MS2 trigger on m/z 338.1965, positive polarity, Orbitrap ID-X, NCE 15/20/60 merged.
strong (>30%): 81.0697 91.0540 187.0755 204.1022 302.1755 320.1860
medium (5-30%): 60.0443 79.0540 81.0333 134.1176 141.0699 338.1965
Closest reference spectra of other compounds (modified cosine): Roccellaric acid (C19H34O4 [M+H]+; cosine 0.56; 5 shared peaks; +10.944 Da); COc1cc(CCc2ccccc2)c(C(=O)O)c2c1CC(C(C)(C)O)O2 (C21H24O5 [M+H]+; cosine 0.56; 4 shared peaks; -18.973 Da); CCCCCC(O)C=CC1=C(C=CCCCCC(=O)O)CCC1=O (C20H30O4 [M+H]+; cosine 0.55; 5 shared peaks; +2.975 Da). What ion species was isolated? [M+H]+. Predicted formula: C18H27NO5. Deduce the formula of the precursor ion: C18H28NO5+. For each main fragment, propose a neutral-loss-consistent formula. 302.1755 C18H24NO3+, 187.0755 C12H11O2+, 91.0540 C7H7+. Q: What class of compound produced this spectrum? Benzenoids / Benzene and substituted derivatives. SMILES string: CC(C)(O)CC(CO)NC(=O)CC(O)CC(=O)Cc1ccccc1.
